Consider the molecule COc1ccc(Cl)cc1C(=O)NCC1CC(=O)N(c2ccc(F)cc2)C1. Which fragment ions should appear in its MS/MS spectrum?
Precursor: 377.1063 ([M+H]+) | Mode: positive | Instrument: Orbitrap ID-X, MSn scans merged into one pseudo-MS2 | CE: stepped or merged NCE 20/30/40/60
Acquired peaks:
63.023 (285, C5H3+), 75.023 (173, C6H3+), 77.038 (49, C6H5+), 80.026 (21), 81.033 (59, C5H5O+), 95.049 (35), 97.992 (82, C5H3Cl+), 111.000 (43, C6H4Cl+), 113.015 (33, C6H6Cl+), 125.987 (482, C6H3ClO+), 129.010 (131, C6H6ClO+), 139.006 (209), 153.981 (44, C7H3ClO2+), 169.005 (999, C8H6ClO2+), 171.992 (43), 377.106 (104, C19H19ClFN2O3+)
